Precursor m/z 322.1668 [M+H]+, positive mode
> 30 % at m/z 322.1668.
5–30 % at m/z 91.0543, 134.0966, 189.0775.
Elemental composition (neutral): C18H19N5O. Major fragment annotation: 189.0775 C9H9N4O+; 134.0966 C9H12N+; 91.0543 C7H7+. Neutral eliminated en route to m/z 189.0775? C9H11N. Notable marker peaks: 91.0543 = benzyl/tropylium. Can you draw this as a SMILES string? Cn1c(N2CCN(Cc3ccccc3)C(=O)C2)nc2cccnc21. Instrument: Orbitrap ID-X. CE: NCE 20.
